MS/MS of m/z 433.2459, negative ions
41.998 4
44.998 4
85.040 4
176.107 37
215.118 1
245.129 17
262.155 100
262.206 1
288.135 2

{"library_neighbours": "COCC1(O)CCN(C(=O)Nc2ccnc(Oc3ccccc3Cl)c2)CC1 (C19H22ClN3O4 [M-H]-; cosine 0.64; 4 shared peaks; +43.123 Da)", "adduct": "[M+HCOO]-", "formula": "C21H32N4O3", "fragments": "262.155 C14H20N3O2-; 245.129 C14H17N2O2-; 176.107 C11H14NO-; 85.040 C3H5N2O-; 41.998 CNO-", "diagnostic_ions": "41.998 = cyanate", "smiles": "CC(C)(C)C(=O)Nc1ccc(C(=O)NCCNC(=O)NC2CCCCC2)cc1", "instrument": "Orbitrap ID-X", "collision_energy": "60% (normalized)"}
